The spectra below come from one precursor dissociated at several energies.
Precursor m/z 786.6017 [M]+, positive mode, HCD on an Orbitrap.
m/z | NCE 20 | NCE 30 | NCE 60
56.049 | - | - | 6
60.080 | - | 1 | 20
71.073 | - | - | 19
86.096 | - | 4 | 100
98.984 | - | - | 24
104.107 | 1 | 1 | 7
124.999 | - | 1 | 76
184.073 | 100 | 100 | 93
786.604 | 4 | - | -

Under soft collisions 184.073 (C5H15NO4P+) leads; under hard collisions 86.096 (C5H12N+) leads.
Which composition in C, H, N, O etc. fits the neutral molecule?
C44H85NO8P+
Q: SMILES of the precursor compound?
CCCCCCCCC=CCCCCCCCC(=O)OCC(COP(=O)(O)OCC[N+](C)(C)C)OC(=O)CCCCCCCC=CCCCCCCCC
